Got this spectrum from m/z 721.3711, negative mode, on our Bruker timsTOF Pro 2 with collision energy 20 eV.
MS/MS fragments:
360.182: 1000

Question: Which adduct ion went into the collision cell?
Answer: [2M-H]-
Question: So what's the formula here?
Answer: C20H27NO5
Question: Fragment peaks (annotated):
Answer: 360.182 C20H26NO5-
